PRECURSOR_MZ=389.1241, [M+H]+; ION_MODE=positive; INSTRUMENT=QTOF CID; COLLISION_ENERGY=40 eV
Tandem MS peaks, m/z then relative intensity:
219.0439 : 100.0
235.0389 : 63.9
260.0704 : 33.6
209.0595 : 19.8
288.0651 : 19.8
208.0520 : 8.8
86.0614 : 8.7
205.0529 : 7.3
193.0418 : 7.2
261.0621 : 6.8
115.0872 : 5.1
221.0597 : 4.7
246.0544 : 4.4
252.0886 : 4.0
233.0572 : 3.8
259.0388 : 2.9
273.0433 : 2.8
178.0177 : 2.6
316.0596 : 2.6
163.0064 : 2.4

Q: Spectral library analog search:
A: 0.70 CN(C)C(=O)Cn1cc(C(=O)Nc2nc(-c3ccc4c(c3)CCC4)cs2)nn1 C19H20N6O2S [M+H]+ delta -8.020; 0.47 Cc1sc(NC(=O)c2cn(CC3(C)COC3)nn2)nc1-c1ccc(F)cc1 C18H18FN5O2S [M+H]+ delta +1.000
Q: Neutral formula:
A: C16H17ClN8O2
Q: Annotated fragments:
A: 288.0651 C13H11ClN5O+; 260.0704 C12H11ClN5+; 246.0544 C11H9ClN5+; 235.0389 C10H8ClN4O+; 86.0614 C4H8NO+
Q: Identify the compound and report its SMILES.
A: Cc1nc(-c2ccc(NC(=O)c3cn(CC(=O)N(C)C)nn3)cc2Cl)n[nH]1
